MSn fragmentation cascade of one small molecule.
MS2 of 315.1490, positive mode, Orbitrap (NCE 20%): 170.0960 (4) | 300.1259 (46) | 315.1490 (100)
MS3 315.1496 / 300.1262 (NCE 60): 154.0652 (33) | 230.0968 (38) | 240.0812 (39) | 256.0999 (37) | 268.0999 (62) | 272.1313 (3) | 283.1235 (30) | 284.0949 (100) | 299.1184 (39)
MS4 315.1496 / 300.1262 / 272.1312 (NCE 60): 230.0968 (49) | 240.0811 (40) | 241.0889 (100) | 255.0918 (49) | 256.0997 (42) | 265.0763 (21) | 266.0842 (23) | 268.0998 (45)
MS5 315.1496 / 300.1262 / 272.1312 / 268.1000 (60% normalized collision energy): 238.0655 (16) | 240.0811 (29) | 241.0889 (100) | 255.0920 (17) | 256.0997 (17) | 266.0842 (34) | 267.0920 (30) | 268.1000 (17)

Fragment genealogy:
C21H19N2O+, minus CH3 gives C20H16N2O+, minus CO gives C19H16N2+, minus H4 gives C19H12N2+
Which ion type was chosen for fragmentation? [M+H]+. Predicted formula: C21H18N2O. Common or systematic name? MAZ51. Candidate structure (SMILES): c1ccc2c(N(C)C)ccc(C=C3C(=O)Nc4ccccc43)c2c1.
